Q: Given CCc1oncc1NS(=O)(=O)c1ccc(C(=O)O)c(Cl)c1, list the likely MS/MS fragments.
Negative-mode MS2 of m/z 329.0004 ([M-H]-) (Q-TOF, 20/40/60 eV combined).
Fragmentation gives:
218.953 = 100; 170.986 = 43; 111.001 = 31; 174.963 = 16; 126.996 = 10; 154.991 = 9; 285.011 = 7; 249.034 = 4; 329.001 = 3
